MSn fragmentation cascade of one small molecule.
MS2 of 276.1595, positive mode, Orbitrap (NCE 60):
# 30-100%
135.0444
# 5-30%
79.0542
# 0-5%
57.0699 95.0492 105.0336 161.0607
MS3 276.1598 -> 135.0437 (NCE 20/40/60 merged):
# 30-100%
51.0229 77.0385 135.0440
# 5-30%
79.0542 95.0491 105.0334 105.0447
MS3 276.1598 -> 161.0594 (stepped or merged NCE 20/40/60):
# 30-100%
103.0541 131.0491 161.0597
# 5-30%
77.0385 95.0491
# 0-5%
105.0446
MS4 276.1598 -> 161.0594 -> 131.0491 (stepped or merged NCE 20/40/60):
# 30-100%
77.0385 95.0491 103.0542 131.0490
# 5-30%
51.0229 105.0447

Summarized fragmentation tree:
C16H22NO3+ -(C8H15NO)-> C8H7O2+
C16H22NO3+ -(C6H13NO)-> C10H9O2+ -(CH2O)-> C9H7O+
- How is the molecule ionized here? [M+H]+
- So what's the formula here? C16H21NO3
- Identify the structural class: Organoheterocyclic compounds / Benzodioxoles
- Please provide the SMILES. CC(C)CNC(=O)C=CCCc1ccc2c(c1)OCO2
- Which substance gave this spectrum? 4,5-Dihydropiperlonguminine
- Taxonomic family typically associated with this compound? Piperaceae
